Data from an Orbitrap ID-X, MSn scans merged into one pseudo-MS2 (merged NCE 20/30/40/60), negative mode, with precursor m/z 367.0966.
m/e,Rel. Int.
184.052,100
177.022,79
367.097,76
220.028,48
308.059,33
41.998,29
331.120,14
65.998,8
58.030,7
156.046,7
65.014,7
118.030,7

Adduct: [M-H]-
Formula: C19H17ClN4O2
Diagnostic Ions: 41.998 = cyanate
Smiles: NC(=O)CC(NC(=O)c1cn[nH]c1-c1ccccc1Cl)c1ccccc1
